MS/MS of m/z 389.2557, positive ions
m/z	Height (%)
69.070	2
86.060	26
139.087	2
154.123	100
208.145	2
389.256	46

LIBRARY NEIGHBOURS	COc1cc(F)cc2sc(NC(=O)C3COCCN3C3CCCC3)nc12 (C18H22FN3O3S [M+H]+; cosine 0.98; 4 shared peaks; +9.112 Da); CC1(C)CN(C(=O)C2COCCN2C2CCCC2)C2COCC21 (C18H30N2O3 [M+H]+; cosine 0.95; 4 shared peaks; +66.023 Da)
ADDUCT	[M+H]+
FORMULA	C21H32N4O3
FRAGMENTS	154.123 C9H16NO+, 86.060 C4H8NO+
SMILES	CN(C)c1ncccc1OC1CCN(C(=O)C2COCCN2CC2CCC2)C1
INSTRUMENT	Bruker timsTOF Pro 2
COLLISION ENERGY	stepped 20/40/60 eV
CCS	192.0
